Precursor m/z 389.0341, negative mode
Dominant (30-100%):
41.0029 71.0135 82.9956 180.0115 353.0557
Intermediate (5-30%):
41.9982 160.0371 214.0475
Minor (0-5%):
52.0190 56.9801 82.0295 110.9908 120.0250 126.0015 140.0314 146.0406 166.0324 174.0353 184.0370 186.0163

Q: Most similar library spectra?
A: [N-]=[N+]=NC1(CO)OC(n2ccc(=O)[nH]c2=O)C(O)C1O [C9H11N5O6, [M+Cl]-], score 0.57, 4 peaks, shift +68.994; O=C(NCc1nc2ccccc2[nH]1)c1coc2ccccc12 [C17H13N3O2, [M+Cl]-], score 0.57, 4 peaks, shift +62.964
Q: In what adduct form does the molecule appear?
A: [M+Cl]-
Q: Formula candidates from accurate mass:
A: C21H16ClFS (+0.5 ppm), C16H13F3N2O2S (-0.8 ppm), C9H20ClFN2O7S (-4.7 ppm); 72 CHNOPSFCl formulas within 5 ppm
Q: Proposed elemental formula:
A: C16H13F3N2O2S
Q: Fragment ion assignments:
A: 166.0324 C8H8NOS-, 126.0015 C5H4NOS-, 82.9956 C4H3S-, 82.0295 C4H4NO-, 41.9982 CNO-, 41.0029 C2HO-
Q: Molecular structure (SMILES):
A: O=C(Nc1ccccc1C(F)(F)F)C1CN(C(=O)c2cccs2)C1
Q: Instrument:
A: Orbitrap ID-X, MSn scans merged into one pseudo-MS2
Q: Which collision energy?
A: stepped or merged NCE 15/20/40/60
